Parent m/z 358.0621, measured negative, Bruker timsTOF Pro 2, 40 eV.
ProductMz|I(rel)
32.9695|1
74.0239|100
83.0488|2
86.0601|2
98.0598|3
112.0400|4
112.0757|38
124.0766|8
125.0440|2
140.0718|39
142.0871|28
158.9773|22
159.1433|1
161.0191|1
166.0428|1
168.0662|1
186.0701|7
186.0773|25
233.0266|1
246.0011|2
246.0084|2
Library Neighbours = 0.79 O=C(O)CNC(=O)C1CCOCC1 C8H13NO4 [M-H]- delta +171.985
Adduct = [M-H]-
Formula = C16H19Cl2NO4
Fragments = 186.0773 C8H12NO4-; 186.0701 C9H13ClNO-; 158.9773 C7H5Cl2-; 142.0871 C7H12NO2-; 140.0718 C7H10NO2-; 124.0766 C7H10NO-; 112.0757 C6H10NO-; 74.0239 C2H4NO2-
Rdbe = 7
Smiles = O=C(O)CN(CCc1ccc(Cl)cc1Cl)C(=O)CC1CCOC1
